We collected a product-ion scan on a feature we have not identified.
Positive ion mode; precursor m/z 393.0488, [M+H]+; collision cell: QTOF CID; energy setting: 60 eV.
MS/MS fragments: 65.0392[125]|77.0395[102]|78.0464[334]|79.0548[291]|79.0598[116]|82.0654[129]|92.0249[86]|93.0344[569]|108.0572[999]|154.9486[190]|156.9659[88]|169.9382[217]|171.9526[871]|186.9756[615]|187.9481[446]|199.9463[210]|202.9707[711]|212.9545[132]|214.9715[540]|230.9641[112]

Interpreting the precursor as [M+H]+ gives M = 393.0488 - 1.0073, i.e. 392.0415 Da.
The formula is C14H21BrN2O4S (+2.5 ppm, RDBE 5).
Explained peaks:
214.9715 C8H8BrO2+, loss of C6H14N2O2S
202.9707 C7H8BrO2+, loss of C7H14N2O2S
186.9756 C7H8BrO+, loss of C7H14N2O3S
171.9526 C6H5BrO+, loss of C8H17N2O3S
108.0572 C7H8O+, loss of C7H14BrN2O3S
The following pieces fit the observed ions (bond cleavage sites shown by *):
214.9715 *c1cc(OC)c(OC)cc1Br
Hence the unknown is C1CN(S(=O)(=O)c2cc(OC)c(OC)cc2Br)C(C)CC1N, corresponding to C14H21BrN2O4S.
